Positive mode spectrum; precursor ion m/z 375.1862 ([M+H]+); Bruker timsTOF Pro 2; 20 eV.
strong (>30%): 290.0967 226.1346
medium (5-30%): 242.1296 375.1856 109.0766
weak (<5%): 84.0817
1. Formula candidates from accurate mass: C19H26N4O2S (+3.4 ppm), C21H24F2N2O2 (-4.4 ppm), C15H30Cl2F2N4 (-7.0 ppm); 79 CHNOPSFCl formulas within 10 ppm
2. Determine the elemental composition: C19H26N4O2S
3. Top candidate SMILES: Cc1cc(CN2CCc3cc(S(=O)(=O)N4CCCCC4)ccc32)n(C)n1
